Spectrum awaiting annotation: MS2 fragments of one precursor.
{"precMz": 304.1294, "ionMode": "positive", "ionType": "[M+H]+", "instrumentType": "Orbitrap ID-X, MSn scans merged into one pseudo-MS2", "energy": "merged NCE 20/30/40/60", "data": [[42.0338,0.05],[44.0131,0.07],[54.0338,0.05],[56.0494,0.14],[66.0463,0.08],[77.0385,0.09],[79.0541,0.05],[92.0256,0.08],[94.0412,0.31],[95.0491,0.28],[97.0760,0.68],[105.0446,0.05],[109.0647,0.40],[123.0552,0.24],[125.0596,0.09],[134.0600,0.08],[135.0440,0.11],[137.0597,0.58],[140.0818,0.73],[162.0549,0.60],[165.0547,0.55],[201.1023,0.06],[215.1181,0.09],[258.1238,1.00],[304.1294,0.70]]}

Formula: C15H17N3O4
Smiles: OC(=O)C(NC(=O)c1cc(C)nn1C)c1ccc(OC)cc1
